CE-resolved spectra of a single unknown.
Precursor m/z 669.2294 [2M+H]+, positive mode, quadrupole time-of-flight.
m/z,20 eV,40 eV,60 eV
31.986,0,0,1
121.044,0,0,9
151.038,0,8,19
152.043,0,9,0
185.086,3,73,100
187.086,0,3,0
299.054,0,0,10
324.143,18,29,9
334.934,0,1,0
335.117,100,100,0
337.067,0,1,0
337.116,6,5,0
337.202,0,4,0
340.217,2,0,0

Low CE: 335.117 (C15H19N4O3S+) most intense. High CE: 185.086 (C7H13N4S+) most intense.
For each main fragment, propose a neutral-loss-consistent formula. 335.117 C15H19N4O3S+; 185.086 C7H13N4S+
Identify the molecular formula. C15H18N4O3S
Annotation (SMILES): COc1cccc(C(=O)N2CCN(c3nnc(C)s3)CC2)c1O
Compound: 2-methoxy-6-[4-(5-methyl-1,3,4-thiadiazol-2-yl)piperazine-1-carbonyl]phenol
